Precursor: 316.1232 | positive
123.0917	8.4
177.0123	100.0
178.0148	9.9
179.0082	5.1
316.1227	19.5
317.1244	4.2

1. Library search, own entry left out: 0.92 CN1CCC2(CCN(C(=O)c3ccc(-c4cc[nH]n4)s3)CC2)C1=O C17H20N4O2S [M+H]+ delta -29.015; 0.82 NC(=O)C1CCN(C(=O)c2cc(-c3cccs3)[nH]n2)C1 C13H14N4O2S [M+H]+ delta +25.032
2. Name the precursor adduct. [M+H]+
3. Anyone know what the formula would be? C15H17N5OS
4. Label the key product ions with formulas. 177.0123 C8H5N2OS+, 123.0917 C7H11N2+
5. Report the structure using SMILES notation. Cc1n[nH]c(C)c1CCNC(=O)c1ccc(-c2cc[nH]n2)s1
6. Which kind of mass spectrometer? Bruker timsTOF Pro 2
7. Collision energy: 20 eV
8. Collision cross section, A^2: 176.0
